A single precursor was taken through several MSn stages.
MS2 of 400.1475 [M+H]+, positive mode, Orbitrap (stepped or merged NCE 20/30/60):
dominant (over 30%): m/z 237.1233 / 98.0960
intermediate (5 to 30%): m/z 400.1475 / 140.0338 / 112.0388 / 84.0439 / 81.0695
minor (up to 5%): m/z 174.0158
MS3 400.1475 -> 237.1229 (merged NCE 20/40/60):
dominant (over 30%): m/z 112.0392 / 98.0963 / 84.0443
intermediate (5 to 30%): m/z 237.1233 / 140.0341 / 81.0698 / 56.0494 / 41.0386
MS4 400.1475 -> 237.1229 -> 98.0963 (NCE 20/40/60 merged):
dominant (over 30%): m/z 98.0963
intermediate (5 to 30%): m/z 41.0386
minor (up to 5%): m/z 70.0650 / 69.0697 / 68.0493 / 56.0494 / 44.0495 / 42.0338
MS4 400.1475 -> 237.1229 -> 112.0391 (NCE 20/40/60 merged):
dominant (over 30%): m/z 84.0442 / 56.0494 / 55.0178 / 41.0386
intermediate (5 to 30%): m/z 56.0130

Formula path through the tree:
C18H21F3N3O4+ -(C6H4F3NO)-> C12H17N2O3+ -(C6H5NO3)-> C6H12N+
C18H21F3N3O4+ -(C6H4F3NO)-> C12H17N2O3+ -(C7H11NO)-> C5H6NO2+
Give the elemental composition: C18H20F3N3O4. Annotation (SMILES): O=C(CN1C(=O)CCC1=O)N1CCC(COc2cccc(C(F)(F)F)n2)CC1.
